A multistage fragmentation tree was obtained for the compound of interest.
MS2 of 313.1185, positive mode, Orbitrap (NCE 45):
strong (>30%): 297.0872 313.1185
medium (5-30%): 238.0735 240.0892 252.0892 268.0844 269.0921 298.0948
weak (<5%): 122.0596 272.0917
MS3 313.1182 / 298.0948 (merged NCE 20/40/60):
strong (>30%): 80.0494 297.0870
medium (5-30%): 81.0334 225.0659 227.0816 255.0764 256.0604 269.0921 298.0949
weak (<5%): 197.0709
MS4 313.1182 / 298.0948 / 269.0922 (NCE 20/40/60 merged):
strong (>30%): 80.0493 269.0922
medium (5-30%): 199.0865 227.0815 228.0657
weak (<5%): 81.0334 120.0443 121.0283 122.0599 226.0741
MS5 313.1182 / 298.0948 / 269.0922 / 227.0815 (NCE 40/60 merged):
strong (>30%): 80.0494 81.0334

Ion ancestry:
C17H17N2O4+, minus CH3 gives C16H14N2O4+, minus CHO gives C15H13N2O3+, minus C2H2O gives C13H11N2O2+
adduct: [M+H]+
formula: C17H16N2O4
smiles: COc1ccc(-c2nc3ccc(NC(C)=O)cc3o2)cc1OC
